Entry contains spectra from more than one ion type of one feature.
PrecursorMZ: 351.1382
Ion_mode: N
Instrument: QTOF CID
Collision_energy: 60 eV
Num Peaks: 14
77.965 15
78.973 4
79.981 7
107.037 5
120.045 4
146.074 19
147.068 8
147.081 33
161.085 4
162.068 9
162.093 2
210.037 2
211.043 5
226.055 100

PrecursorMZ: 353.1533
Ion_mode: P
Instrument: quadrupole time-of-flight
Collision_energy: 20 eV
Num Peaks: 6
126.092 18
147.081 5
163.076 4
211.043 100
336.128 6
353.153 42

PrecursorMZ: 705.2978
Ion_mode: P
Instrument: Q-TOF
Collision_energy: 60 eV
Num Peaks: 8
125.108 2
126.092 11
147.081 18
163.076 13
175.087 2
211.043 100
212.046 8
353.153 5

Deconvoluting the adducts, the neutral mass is 352.1455 from 351.1382 as [M-H]-, 352.1460 from 353.1533 as [M+H]+, 352.1453 from 705.2978 as [2M+H]+.
What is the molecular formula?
C17H24N2O4S
Give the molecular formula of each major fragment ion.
from the [M-H]- precursor, 226.055 C10H12NO3S-; 147.081 C10H11O-; 146.074 C10H10O-; 79.981 H2NO2S-; 77.965 NO2S-
Candidate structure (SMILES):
CC1(C)Cc2cc(S(=O)(=O)NC3CCC(=O)NC3(C)C)ccc2O1
